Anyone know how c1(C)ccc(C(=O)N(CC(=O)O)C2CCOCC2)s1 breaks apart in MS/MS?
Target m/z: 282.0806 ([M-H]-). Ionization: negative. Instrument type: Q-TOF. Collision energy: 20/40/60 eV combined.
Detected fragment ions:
strong (>30%): 97.0110 154.0331 238.0906
medium (5-30%): 110.0606 140.0715 208.0800 282.0798
weak (<5%): 92.0497 96.0028 111.0267 151.0590 153.0254 181.0692 190.0693
Ion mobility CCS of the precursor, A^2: 181.1
